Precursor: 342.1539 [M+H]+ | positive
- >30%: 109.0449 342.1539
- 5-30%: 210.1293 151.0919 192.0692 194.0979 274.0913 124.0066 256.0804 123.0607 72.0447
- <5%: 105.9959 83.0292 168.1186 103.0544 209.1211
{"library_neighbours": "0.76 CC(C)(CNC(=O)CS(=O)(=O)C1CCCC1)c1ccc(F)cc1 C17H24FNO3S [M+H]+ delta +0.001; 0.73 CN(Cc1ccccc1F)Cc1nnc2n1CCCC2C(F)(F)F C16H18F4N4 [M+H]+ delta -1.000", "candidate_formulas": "C17H24FNO3S (+1.6 ppm), C14H29Cl2N3S (+2.0 ppm), C14H23ClF3N3O (-4.5 ppm), C12H19N7O5 (+5.4 ppm), C10H21F2N7O2S (+6.1 ppm); 45 CHNOPSFCl formulas within 10 ppm", "formula": "C17H24FNO3S", "precursor_ion": "C17H25FNO3S+", "smiles": "CC(C)(CNC(=O)CS(=O)(=O)C1CCCC1)c1cccc(F)c1", "instrument": "Bruker timsTOF Pro 2", "collision_energy": "20/40/60 eV combined", "ccs": "179.8"}
